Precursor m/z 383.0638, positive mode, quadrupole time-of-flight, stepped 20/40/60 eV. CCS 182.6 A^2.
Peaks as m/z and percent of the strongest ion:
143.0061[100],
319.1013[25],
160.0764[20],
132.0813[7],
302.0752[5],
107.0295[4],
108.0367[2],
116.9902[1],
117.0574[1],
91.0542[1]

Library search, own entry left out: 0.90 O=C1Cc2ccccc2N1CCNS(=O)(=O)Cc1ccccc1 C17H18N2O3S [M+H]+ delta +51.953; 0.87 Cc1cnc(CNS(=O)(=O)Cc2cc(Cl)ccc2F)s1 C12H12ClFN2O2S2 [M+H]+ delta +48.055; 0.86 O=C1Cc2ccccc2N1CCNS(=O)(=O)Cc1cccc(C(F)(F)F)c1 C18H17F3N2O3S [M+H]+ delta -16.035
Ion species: [M+H]+
Monoisotopic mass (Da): 382.0554
Write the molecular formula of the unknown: C17H16ClFN2O3S
Key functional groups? lactam; sulfonamide; benzene ring; aryl fluoride; aryl chloride
Can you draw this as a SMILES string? O=C1Cc2ccccc2N1CCNS(=O)(=O)Cc1cc(Cl)ccc1F
